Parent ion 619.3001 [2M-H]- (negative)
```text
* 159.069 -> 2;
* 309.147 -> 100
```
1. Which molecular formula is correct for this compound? C16H18N6O
2. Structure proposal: CC(C)(C)n1cc(C(=O)Nc2cccc(-c3nnc[nH]3)c2)cn1
3. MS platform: Bruker timsTOF Pro 2
4. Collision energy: 40 eV
5. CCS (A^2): 246.9
